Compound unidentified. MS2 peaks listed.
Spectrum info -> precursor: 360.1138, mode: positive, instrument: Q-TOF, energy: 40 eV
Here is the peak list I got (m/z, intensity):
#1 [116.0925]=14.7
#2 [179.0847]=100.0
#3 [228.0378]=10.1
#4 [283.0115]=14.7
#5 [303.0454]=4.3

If [M+H]+ is correct, the neutral compound is 360.1138 - 1.0073 = 359.1065 Da.
Filtering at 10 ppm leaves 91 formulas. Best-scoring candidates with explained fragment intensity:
C21H14FN3O2 -1.3 ppm, 90%
C15H22ClN3O3S -1.4 ppm, 90%
C16H14F5N3O +2.3 ppm, 90%
C14H11F2N9O +3.0 ppm, 90%
Fragment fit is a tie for C15H22ClN3O3S and C21H14FN3O2. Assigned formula C15H22ClN3O3S (-1.4 ppm, RDBE 6).
Given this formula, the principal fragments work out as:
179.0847 C6H15N2O2S+, loss of C9H8ClNO
116.0925 C5H12N2O+, loss of C10H11ClNO2S
Each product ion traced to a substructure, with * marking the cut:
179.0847 *N1CCC(CS(N)(=O)=O)CC1
Answer: C15H22ClN3O3S, NS(=O)(=O)CC1CCN(C(=O)NCCc2cccc(Cl)c2)CC1
